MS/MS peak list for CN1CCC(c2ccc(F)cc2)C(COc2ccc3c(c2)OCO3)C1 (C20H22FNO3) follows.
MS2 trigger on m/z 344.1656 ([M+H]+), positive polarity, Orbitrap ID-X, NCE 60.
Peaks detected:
206.1336 / 0.077
192.1180 / 0.021
151.0384 / 0.076
135.0600 / 0.042
109.0443 / 0.071
96.0803 / 0.023
84.0803 / 1.000
82.0647 / 0.030
70.0647 / 0.094
58.0648 / 0.098
44.0492 / 0.092
42.0336 / 0.032
41.0384 / 0.026
